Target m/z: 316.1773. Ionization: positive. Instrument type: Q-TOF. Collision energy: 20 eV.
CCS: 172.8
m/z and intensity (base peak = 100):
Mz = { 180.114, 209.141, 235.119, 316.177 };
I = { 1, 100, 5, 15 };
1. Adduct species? [M+H]+
2. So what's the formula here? C16H21N5O2
3. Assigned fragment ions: 235.119 C11H15N4O2+, 209.141 C10H17N4O+
4. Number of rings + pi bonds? 9
5. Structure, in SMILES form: Cc1cc[nH]c1C(=O)N1CCC(c2cc(O)nc(N(C)C)n2)C1
